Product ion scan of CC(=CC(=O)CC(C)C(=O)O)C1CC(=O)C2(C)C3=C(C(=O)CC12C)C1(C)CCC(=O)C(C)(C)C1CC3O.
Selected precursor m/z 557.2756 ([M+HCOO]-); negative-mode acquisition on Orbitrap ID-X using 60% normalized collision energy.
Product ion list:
intense [>30%]	147.081 149.060
moderate [5-30%]	73.029 97.065 111.044 119.086 187.112 201.127 205.122 247.133 261.148 283.169 285.149 285.185 287.164 301.180 313.143 405.206 419.222 434.245
